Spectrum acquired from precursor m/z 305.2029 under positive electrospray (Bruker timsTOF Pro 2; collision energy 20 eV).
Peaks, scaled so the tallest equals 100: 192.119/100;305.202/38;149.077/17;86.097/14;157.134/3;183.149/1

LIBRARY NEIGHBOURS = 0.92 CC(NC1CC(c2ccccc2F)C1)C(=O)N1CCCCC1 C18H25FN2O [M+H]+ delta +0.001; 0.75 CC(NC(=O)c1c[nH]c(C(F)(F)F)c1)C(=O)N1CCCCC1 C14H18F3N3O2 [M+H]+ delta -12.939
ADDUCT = [M+H]+
FORMULA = C18H25FN2O
RDBE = 7
GROUPS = amide; secondary amine; benzene ring; piperidine; aryl fluoride
SMILES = CC(NC1CC(c2ccc(F)cc2)C1)C(=O)N1CCCCC1
